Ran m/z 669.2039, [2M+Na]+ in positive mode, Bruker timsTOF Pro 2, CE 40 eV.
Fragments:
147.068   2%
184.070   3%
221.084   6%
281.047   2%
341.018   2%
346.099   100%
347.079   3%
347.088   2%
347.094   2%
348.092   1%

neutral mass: 323.1081
formula: C15H15F2N3O3
smiles: CC(c1ccc(F)c(F)c1)N(C)C(=O)Cn1[nH]c(=O)ccc1=O
